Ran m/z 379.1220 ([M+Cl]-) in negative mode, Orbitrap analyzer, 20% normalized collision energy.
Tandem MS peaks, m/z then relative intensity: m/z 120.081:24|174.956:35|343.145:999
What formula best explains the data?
C22H20N2O2
Structural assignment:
Cc1cccc(C)c1NC(=O)c1ccccc1NC(=O)c1ccccc1
Which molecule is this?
2-benzamido-N-(2,6-dimethylphenyl)benzamide
